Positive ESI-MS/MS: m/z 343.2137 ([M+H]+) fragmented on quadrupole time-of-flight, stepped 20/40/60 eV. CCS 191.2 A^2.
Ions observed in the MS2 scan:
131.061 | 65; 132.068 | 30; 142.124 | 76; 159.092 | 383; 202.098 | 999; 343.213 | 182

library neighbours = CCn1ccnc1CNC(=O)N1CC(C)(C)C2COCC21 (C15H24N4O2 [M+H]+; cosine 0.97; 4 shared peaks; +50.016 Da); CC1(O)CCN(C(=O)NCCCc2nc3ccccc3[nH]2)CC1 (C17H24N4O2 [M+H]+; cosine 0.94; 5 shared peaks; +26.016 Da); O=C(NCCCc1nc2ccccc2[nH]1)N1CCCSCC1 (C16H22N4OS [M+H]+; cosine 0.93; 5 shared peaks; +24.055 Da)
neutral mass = 342.2056
formula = C19H26N4O2
precursor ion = C19H27N4O2+
smiles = O=C(NCCCc1nc2ccccc2[nH]1)N1CCC2(CCOCC2)C1
